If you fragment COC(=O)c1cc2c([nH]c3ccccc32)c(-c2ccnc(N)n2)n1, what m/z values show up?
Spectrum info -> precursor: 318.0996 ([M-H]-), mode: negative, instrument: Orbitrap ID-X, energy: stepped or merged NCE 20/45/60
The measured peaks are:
318.098 [100] = C17H12N5O2-;
67.030 [88];
250.061 [18];
291.087 [13] = C16H11N4O2-;
191.048 [5];
41.014 [4];
40.019 [2]
